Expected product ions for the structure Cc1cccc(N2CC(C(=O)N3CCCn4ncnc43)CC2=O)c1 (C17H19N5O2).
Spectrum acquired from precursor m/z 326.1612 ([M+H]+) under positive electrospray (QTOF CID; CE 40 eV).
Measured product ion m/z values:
strong (>30%): 202.087 [C12H12NO2+] 191.093 [C9H11N4O+] 179.093 [C8H11N4O+] 125.083 [C5H9N4+] 120.081 [C8H10N+]
medium (5-30%): 174.092 [C11H12NO+] 156.081 [C11H10N+] 146.097 [C10H12N+] 137.083 [C6H9N4+] 134.060 [C8H8NO+] 97.051 [C3H5N4+] 91.055 [C7H7+]
